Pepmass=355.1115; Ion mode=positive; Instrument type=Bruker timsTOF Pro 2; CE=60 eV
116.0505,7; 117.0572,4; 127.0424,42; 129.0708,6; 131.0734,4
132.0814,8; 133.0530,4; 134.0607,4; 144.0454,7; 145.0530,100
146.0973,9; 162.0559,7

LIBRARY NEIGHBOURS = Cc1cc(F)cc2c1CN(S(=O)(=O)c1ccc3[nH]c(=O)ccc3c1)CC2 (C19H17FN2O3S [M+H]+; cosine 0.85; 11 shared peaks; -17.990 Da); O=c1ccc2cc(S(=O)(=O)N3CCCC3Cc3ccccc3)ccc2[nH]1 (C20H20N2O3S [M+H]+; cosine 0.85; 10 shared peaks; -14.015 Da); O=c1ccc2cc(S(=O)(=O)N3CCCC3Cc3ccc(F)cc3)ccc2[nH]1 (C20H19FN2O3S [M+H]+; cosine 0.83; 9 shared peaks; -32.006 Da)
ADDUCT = [M+H]+
NEUTRAL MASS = 354.1038
FORMULA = C19H18N2O3S
PRECURSOR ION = C19H19N2O3S+
SMILES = CC1c2ccccc2CCN1S(=O)(=O)c1ccc2[nH]c(=O)ccc2c1
NAME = 6-[(1-methyl-1,2,3,4-tetrahydroisoquinolin-2-yl)sulfonyl]-1,2-dihydroquinolin-2-one
